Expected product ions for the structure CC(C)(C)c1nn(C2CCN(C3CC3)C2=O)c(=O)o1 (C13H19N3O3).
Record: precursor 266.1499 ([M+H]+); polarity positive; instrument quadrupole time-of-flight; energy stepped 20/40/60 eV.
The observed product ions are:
70.067 13 (C4H8N+); 82.030 3 (C4H4NO+); 84.045 2 (C4H6NO+); 111.093 9 (C6H11N2+); 122.061 4 (C7H8NO+); 124.076 3 (C7H10NO+); 137.108 3 (C8H13N2+); 138.103 9 (C7H12N3+); 139.087 16 (C7H11N2O+); 166.098 10 (C8H12N3O+); 183.077 9 (C8H11N2O3+); 183.113 6 (C9H15N2O2+); 222.161 71 (C12H20N3O+); 238.155 8 (C12H20N3O2+); 266.151 100 (C13H20N3O3+)
